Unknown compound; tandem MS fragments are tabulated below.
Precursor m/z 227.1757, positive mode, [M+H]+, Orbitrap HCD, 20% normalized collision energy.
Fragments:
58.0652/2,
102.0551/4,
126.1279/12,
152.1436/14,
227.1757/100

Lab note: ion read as [M+H]+, so M = 227.1757 - 1.0073 = 226.1684 Da.
One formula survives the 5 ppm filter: C12H22N2O2, +1.3 ppm off, RDBE 3.
How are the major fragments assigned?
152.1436 C10H18N+, loss of glycine (C2H5NO2)
126.1279 C8H16N+, loss of C4H7NO2
102.0551 C4H8NO2+, loss of C8H15N
Candidate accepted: CN1CCN(CC(=O)O)C2(CCCCC2)C1, C12H22N2O2.
Exact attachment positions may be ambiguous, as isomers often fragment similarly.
